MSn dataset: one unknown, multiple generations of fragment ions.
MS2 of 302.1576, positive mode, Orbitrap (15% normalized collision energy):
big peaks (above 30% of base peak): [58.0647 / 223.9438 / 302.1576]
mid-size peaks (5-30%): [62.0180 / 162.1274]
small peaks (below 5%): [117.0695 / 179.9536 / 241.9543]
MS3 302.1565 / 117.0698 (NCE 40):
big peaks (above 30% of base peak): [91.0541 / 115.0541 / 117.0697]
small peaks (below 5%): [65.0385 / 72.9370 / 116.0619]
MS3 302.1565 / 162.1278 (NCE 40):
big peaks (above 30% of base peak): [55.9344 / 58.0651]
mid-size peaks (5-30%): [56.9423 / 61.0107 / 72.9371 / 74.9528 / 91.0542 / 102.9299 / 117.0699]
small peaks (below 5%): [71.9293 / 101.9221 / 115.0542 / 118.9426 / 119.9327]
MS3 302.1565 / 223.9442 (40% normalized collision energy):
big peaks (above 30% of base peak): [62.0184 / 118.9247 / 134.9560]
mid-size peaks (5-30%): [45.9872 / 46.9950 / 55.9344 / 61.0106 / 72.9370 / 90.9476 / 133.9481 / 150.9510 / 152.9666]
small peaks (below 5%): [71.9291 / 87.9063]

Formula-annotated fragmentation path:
C18H24NOS+, minus C9H15NOS gives C9H9+
C18H24NOS+, minus C7H8OS gives C11H16N+
ADDUCT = [M+H]+
FORMULA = C18H23NOS
NAME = 3-[(2-methoxyphenyl)sulfanyl]-N,N-dimethyl-3-phenyl-1-propanamine
SMILES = COc1ccccc1SC(CCN(C)C)c1ccccc1
